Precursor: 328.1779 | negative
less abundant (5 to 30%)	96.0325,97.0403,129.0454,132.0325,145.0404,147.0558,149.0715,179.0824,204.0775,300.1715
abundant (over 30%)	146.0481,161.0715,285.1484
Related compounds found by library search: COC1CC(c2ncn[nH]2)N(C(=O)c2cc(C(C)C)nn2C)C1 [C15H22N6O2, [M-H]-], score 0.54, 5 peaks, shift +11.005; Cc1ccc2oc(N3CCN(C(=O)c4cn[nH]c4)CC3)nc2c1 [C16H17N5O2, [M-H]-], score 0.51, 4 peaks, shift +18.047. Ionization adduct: [M-H]-. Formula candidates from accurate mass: C17H23N5O2 (0.0 ppm), C17H31NOS2 (+1.4 ppm), C12H23F4N5O (+4.0 ppm); 13 CHNOPSFCl formulas within 5 ppm. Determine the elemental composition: C17H23N5O2. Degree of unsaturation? 9. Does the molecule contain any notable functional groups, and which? amide, methoxy, pyridine. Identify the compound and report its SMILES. COc1ccc(-c2cn(CC(=O)NC3CCCCCC3)nn2)cn1. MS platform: Orbitrap ID-X. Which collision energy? NCE 30%.
